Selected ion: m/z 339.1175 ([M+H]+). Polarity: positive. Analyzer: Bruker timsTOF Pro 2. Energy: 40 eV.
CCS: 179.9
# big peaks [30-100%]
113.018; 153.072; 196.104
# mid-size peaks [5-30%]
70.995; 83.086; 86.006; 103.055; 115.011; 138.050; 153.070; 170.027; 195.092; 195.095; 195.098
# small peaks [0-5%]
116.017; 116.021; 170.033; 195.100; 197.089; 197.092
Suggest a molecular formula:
C16H19FN2O3S
Substructure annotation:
amide; methoxy; benzene ring; thiazole; aryl fluoride
Connectivity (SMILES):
COc1ccc(F)cc1C(C)NC(=O)CCn1c(C)csc1=O
